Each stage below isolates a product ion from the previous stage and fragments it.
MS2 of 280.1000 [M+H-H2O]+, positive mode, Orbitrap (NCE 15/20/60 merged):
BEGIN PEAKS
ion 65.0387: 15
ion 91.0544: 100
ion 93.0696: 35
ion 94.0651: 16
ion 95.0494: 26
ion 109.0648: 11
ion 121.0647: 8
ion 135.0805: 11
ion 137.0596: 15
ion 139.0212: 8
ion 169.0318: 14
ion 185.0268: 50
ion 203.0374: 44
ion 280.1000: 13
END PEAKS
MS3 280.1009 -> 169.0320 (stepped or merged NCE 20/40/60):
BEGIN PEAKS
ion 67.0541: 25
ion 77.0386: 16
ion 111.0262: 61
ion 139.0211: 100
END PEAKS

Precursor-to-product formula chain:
C14H18NO3S+ -(C6H9NO)-> C8H9O2S+
Molecular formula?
C14H19NO4S
Predicted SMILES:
COc1ccc(C)cc1S(=O)(=O)N1CC(O)(C2CC2)C1
